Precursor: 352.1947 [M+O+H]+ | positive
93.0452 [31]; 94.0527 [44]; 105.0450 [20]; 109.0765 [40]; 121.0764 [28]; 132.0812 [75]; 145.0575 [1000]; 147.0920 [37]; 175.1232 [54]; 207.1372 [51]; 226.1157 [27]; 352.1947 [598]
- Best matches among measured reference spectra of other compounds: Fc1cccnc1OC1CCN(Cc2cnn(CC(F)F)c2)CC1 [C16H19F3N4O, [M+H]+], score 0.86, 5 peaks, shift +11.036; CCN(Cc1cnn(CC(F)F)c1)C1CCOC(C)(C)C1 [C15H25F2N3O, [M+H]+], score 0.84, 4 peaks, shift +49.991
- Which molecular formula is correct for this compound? C17H23F2N5
- Assign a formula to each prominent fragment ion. 175.1232 C11H15N2+; 147.0920 C9H11N2+; 145.0575 C6H7F2N2+; 132.0812 C9H10N+; 109.0765 C6H9N2+; 93.0452 C5H5N2+
- Structure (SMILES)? Cc1cccc(NCC2CCN(Cc3cnn(CC(F)F)c3)C2)n1
- MS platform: Bruker timsTOF Pro 2
- Collision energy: 20/40/60 eV combined
- CCS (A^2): 177.4
